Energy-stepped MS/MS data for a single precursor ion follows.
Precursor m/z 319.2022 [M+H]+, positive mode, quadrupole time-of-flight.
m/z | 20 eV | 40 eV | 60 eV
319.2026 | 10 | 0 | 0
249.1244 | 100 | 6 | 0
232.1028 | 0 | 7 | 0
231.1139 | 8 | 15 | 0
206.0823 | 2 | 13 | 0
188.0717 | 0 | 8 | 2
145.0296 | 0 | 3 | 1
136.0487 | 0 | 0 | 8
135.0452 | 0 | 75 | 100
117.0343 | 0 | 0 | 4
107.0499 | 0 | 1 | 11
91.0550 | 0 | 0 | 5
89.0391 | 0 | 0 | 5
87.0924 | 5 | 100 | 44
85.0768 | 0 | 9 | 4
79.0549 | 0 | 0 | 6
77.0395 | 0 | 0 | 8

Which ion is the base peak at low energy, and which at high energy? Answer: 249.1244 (C13H17N2O3+) and 135.0452 (C8H7O2+), respectively.
1. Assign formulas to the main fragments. 249.1244 C13H17N2O3+; 231.1139 C13H15N2O2+; 206.0823 C11H12NO3+; 135.0452 C8H7O2+; 107.0499 C7H7O+; 87.0924 C4H11N2+
2. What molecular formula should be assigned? C18H26N2O3
3. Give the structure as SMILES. CCC(C)(C)N1CCN(C(=O)Cc2cccc(C(=O)O)c2)CC1
